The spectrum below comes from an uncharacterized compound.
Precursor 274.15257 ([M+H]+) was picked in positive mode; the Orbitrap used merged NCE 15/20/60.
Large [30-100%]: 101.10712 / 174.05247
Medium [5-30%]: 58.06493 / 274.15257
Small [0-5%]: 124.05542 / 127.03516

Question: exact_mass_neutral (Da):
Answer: 273.1453
Question: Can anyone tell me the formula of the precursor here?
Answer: C13H19F3N3+
Question: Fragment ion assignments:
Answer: 174.05247 C8H7F3N+; 101.10712 C5H13N2+; 58.06493 C3H8N+
Question: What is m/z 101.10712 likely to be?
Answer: C5H13N2+
Question: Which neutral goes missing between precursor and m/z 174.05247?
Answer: C5H12N2
Question: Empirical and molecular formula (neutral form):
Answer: C13H18F3N3
Question: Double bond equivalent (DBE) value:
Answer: 5
Question: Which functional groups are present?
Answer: tertiary amine; aniline nitrogen; benzene ring; piperazine; trifluoromethyl
Question: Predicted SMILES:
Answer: CN1CCN(Cc2ccc(N)cc2C(F)(F)F)CC1
